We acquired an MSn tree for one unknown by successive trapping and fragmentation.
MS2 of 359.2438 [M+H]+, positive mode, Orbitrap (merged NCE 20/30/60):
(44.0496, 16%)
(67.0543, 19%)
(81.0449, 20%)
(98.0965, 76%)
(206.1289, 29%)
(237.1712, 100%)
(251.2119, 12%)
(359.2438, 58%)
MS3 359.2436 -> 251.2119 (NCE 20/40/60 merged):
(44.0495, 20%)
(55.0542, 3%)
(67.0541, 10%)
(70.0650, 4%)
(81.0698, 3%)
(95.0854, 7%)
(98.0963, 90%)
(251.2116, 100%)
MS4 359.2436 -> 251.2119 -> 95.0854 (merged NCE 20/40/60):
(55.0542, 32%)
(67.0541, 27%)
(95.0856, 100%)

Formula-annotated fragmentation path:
C20H31N4O2+ -(C5H4N2O)-> C15H27N2O+ -(C8H16N2O)-> C7H11+
{"formula": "C20H30N4O2", "smiles": "[nH]1nccc1CC(=O)N1CCCC(N(C)C(=O)C2CC3(CCC3)C2)CC1"}
